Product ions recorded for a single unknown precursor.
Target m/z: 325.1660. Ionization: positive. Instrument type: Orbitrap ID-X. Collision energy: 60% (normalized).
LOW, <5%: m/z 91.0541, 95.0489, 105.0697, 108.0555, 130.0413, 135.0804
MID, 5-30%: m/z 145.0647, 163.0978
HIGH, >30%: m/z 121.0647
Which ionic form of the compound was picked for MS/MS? [M+H]+
What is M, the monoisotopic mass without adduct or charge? 324.1586
Key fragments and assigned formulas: 163.0978 C8H11N4+; 145.0647 C10H9O+; 121.0647 C8H9O+
Fragment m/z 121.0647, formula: C8H9O+
From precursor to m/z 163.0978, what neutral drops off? C10H10O2
Formula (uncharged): C18H20N4O2
Note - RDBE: 11
Identify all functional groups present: amide; methoxy; benzene ring; pyridine
Structure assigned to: N-{2-ETHYL-[1,2,4]TRIAZOLO[1,5-A]PYRIDIN-8-YL}-3-(4-METHOXYPHENYL)PROPANAMIDE
Any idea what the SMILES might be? CCc1nc2c(NC(=O)CCc3ccc(OC)cc3)cccn2n1
